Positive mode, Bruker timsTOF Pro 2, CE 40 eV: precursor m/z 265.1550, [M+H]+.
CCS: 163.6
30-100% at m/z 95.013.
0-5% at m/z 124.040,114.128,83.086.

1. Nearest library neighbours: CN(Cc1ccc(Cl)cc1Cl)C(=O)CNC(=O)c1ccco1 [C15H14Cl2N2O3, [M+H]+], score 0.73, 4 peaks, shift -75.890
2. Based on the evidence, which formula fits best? C14H20N2O3
3. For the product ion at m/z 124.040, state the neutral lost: C8H15NO
4. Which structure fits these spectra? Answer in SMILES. CN(C(=O)CNC(=O)c1ccoc1)C1CCCCC1
